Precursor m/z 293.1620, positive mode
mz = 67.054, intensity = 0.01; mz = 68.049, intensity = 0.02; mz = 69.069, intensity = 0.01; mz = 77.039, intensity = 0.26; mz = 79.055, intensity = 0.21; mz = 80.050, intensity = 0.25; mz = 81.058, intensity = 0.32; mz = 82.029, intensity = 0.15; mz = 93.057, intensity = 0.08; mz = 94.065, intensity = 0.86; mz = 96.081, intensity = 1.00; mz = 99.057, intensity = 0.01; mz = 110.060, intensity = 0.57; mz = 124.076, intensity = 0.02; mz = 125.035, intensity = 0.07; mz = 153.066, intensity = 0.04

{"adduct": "[M+H]+", "candidate_formulas": "C12H25N2O4P (-1.6 ppm), C14H20N4O3 (+4.0 ppm), C11H24N4O3S (-7.5 ppm), C9H18F2N8O (-8.4 ppm); 16 CHNOPSFCl formulas within 10 ppm", "formula": "C14H20N4O3", "smiles": "CCn1cc(CNC(=O)C23CCC2CNC3)c(=O)[nH]c1=O", "instrument": "Bruker timsTOF Pro 2", "collision_energy": "60 eV", "ccs": "175.7"}
